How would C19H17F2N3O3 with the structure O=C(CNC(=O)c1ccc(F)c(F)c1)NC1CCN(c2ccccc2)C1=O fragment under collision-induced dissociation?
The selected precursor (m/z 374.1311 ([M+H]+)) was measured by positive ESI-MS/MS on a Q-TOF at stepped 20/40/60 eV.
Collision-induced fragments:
<pre>
177.103/100.0
106.066/88.5 (C7H8N+)
141.015/80.8 (C7H3F2O+)
113.020/14.5 (C6H3F2+)
170.042/6.3 (C8H6F2NO+)
160.076/5.4
198.037/5.3 (C9H6F2NO2+)
77.039/3.7
159.092/3.6 (C10H11N2+)
374.132/3.2 (C19H18F2N3O3+)
356.121/3.1 (C19H16F2N3O2+)
104.050/2.8 (C7H6N+)
</pre>
